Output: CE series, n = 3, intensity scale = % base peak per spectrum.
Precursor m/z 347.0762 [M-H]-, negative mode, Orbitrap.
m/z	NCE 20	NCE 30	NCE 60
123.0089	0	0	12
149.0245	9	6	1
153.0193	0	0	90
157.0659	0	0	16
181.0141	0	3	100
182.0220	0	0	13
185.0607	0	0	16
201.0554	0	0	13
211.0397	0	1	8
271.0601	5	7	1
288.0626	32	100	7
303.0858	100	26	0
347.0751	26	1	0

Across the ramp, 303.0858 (C16H15O6-) is the base peak at the low end and 181.0141 (C8H5O5-) at the high end.
1. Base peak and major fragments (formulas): 303.0858 C16H15O6-; 288.0626 C15H12O6-; 182.0220 C8H6O5-; 181.0141 C8H5O5-; 153.0193 C7H5O4-; 123.0089 C6H3O3-
2. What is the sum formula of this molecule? C17H16O8
3. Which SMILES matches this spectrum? COC(=O)c1cc(OC)cc(O)c1Oc1cc(C)cc(O)c1C(=O)O
